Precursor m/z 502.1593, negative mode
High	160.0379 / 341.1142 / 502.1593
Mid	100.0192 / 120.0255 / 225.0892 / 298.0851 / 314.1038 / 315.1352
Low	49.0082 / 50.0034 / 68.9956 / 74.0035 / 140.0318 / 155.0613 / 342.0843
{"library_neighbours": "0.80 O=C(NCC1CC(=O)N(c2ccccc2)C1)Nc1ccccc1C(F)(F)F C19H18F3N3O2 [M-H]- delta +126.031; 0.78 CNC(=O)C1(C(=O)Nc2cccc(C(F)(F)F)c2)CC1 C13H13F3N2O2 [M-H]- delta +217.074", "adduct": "[M-H]-", "formula": "C26H20F3N7O", "precursor_ion": "C26H19F3N7O-", "rdbe": "19", "class": "Anilides", "name": "NVP-BHG712", "smiles": "Cc1ccc(C(=O)Nc2cccc(C(F)(F)F)c2)cc1Nc1nc(-c2cccnc2)nc2c1cnn2C", "instrument": "Orbitrap ID-X, MSn scans merged into one pseudo-MS2", "collision_energy": "NCE 20/40/45/60 merged"}
